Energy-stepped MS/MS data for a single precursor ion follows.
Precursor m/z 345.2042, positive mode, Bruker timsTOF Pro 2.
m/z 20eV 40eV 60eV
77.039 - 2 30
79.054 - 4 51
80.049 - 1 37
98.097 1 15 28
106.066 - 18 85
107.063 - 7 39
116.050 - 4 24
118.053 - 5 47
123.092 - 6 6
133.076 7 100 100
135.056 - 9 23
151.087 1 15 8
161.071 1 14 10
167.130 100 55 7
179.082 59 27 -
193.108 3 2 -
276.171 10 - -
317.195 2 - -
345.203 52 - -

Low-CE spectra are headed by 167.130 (C8H15N4+); high-CE spectra are headed by 133.076 (C8H9N2+).
Adduct	[M+H]+
Fragments	179.082 C9H11N2O2+, 167.130 C8H15N4+, 161.071 C9H9N2O+, 151.087 C8H11N2O+, 135.056 C7H7N2O+, 133.076 C8H9N2+, 118.053 C7H6N2+, 116.050 C8H6N+
Formula	C17H24N6O2
Smiles	O=C(c1c[nH]nc1C1CCOCC1)N1CCCC(Cn2ccnn2)C1
